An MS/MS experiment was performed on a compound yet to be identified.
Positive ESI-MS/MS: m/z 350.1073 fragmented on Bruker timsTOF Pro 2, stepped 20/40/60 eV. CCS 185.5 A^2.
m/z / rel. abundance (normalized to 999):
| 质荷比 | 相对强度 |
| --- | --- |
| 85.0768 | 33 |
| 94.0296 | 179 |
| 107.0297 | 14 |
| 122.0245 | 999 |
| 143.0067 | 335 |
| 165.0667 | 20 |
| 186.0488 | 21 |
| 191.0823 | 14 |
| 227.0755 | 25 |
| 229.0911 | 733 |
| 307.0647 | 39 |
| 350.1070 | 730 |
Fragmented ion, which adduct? [M+H]+. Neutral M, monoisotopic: 349.0993. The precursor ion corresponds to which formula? C17H18ClFN3O2+. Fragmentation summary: 229.0911 C11H15ClFN2+, 143.0067 C7H5ClF+, 122.0245 C6H4NO2+. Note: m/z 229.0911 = C11H15ClFN2+. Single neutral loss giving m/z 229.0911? C6H3NO2. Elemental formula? C17H17ClFN3O2. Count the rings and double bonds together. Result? 10. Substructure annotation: amide, tertiary amine, benzene ring, pyridine, piperazine, aryl fluoride, aryl chloride. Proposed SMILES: c1(Cl)ccc(F)c(CN2CCN(C(=O)c3ccc(=O)[nH]c3)CC2)c1.
